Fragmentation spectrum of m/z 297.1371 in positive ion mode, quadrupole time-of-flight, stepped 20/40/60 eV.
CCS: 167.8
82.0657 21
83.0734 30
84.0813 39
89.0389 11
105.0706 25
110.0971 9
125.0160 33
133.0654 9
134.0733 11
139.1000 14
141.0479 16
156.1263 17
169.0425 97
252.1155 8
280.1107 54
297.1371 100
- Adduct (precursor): [M+H]+
- Possible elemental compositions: C15H21ClN2O2 (+2.3 ppm), C14H21N2O3P (+2.9 ppm), C13H26ClO3P (-3.3 ppm); 29 CHNOPSFCl formulas within 10 ppm
- Predicted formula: C15H21ClN2O2
- In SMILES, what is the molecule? Cc1ccc(Cl)c(OC(C)C(=O)N2CCC(N)CC2)c1
